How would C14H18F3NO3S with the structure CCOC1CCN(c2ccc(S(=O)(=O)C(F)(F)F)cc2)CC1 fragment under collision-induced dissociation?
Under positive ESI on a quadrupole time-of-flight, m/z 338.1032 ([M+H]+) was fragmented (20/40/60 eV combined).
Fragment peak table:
strong (>30%): 338.1039 238.0148 205.1466 105.0576
medium (5-30%): 292.0619 159.1045 104.0497
weak (<5%): 240.0111
Collision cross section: 177.5
